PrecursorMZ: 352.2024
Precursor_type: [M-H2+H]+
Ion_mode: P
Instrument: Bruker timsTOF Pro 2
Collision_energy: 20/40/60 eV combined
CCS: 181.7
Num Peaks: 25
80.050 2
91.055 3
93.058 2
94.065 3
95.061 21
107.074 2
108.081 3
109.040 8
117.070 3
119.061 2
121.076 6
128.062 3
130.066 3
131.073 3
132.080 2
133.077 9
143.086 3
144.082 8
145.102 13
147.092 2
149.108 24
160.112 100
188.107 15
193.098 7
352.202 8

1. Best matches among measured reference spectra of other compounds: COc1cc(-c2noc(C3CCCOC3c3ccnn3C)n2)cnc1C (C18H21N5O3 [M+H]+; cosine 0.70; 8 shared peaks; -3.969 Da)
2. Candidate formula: C21H27N3O2
3. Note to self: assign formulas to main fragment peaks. 188.107 C12H14NO+; 160.112 C11H14N+; 149.108 C9H13N2+; 145.102 C11H13+; 95.061 C5H7N2+
4. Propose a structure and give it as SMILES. Cn1cc(C2OCCCC2C(=O)N2Cc3ccccc3C(C)(C)C2)cn1
